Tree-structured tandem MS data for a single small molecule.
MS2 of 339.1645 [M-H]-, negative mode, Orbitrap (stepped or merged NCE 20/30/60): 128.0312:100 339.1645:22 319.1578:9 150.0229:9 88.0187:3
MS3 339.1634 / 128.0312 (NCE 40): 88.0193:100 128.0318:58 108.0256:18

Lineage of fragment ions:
C16H21F2N4O2-, minus C10H17N3O2 gives C6H4F2N-
formula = C16H22F2N4O2
smiles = CN(C)C(=O)N1CCC(CNC(=O)Nc2c(F)cccc2F)CC1
